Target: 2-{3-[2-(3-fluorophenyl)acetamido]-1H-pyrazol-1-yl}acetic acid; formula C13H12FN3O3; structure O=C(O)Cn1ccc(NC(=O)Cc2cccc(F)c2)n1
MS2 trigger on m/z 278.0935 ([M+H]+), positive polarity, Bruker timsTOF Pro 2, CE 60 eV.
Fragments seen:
{109.046, 1.00} {96.056, 0.38} {83.030, 0.27} {79.030, 0.04} {89.040, 0.04} {69.046, 0.03}
CCS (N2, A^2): 164.4
